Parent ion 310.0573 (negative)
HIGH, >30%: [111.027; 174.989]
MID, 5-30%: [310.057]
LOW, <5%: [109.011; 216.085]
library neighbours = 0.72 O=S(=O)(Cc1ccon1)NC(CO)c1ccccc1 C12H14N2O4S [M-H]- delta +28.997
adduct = [M-H]-
neutral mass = 311.0650
formula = C14H17NO3S2
smiles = Cc1cc(S(=O)(=O)NC(CO)c2ccccc2)c(C)s1
name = N-[(1R)-2-hydroxy-1-phenylethyl]-2,5-dimethylthiophene-3-sulfonamide
instrument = Bruker timsTOF Pro 2
collision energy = stepped 20/40/60 eV
ccs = 166.0
